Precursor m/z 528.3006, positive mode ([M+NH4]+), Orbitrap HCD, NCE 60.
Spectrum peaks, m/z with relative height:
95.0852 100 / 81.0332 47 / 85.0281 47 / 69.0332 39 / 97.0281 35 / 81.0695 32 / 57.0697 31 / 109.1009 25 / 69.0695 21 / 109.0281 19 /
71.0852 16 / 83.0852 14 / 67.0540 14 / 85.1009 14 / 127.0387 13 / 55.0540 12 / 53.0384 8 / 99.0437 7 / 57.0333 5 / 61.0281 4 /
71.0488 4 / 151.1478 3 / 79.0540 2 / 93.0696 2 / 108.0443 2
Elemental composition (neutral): C23H42O12
What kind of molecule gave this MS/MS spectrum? Lipids and lipid-like molecules / Saccharolipids
Groups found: ester; alcohol; glycoside; long alkyl chain
SMILES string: CC(C)CCCCCCCC(=O)OCC1OC(OC2OC(CO)C(O)C(O)C2O)C(O)C(O)C1O
